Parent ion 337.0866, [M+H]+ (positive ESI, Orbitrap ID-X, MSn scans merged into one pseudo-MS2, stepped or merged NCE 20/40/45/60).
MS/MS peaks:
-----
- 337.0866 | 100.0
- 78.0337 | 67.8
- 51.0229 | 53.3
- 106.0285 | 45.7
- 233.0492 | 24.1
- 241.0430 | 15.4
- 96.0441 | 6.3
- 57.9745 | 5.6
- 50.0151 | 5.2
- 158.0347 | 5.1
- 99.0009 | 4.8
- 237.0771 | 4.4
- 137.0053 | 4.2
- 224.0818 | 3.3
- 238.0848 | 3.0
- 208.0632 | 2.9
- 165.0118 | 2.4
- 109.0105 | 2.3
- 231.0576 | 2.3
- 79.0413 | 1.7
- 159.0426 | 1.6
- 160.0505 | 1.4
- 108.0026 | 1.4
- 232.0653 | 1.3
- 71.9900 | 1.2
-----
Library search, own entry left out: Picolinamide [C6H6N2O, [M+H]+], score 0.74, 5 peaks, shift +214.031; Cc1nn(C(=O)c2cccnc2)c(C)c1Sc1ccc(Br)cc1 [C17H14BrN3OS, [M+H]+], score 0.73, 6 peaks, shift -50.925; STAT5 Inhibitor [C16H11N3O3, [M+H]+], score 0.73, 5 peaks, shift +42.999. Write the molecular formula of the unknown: C16H12N6OS. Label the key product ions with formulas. 106.0285 C6H4NO+; 78.0337 C5H4N+. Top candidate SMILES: Cc1nnc2sc(-c3cccc(NC(=O)c4cccnc4)c3)nn12.
